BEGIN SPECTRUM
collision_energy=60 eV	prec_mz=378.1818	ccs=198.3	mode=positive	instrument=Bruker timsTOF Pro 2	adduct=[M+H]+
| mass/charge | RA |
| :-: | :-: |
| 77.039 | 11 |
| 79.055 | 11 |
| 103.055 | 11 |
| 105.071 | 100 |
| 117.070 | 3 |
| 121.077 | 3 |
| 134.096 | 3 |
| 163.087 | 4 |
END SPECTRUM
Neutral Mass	377.1739
Formula	C22H23N3O3
Fragments	163.087 C9H11N2O+; 105.071 C8H9+; 103.055 C8H7+; 79.055 C6H7+; 77.039 C6H5+
Diagnostic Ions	77.039 = phenyl
Smiles	O=C1CCc2cc(NC(=O)C3CC(=O)N(CCc4ccccc4)C3)ccc2N1
